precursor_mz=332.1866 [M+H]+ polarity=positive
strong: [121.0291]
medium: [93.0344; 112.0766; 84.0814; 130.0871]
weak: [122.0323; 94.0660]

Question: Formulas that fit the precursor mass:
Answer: C16H26FNO5 (-0.5 ppm), C19H25NO4 (+2.9 ppm), C19H26ClN3 (-6.6 ppm); 26 CHNOPSFCl formulas within 10 ppm
Question: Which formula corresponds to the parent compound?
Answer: C19H25NO4
Question: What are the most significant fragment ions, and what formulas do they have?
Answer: 121.0291 C7H5O2+; 112.0766 C6H10NO+; 93.0344 C6H5O+
Question: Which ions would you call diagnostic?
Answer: 84.0814 = tetrahydropyridinium (piperidine type)
Question: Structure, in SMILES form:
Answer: O=C(O)C1CCN(C(=O)c2ccccc2OC2CCCCC2)CC1
Question: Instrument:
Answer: Bruker timsTOF Pro 2
Question: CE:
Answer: 60 eV
Question: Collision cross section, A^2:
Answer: 181.1
